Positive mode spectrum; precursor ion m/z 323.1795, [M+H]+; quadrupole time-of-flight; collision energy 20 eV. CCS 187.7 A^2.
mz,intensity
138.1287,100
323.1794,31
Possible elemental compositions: C17H26N2O2S (+2.2 ppm), C16H31ClO2S (-3.4 ppm), C14H25ClF2N4 (-4.2 ppm), C10H23FN8OS (+7.0 ppm), C17H23FN2O3 (+9.2 ppm); 29 CHNOPSFCl formulas within 10 ppm. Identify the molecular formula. C17H26N2O2S. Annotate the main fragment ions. 138.1287 C9H16N+. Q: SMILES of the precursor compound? C(C)S(=O)(=O)c1ccc(NC2CCN(CC(=C)C)CC2)cc1.
